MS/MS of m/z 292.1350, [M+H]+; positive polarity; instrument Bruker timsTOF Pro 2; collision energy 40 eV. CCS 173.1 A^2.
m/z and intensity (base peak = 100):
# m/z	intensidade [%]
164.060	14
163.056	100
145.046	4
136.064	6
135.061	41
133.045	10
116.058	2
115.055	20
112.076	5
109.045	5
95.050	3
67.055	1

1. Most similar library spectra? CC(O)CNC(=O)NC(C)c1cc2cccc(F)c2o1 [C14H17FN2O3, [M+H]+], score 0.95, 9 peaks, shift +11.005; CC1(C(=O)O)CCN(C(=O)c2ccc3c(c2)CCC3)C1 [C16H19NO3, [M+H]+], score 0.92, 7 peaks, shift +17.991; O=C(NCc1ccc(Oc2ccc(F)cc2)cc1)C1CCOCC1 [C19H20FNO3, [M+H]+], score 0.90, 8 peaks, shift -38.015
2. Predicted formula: C16H18FNO3
3. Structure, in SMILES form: CC(NC(=O)C1CC(C)(O)C1)c1cc2cc(F)ccc2o1
